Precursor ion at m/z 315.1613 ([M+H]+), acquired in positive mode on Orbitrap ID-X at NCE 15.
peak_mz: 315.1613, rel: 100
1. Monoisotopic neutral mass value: 314.1543
2. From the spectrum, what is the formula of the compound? C17H19FN4O
3. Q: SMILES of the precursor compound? CC(=O)N1CC2CC(C)N(c3ncnc4cc(F)ccc34)C2C1
4. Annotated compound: 1-[1-(7-fluoroquinazolin-4-yl)-2-methyl-octahydropyrrolo[2,3-c]pyrrol-5-yl]ethan-1-one
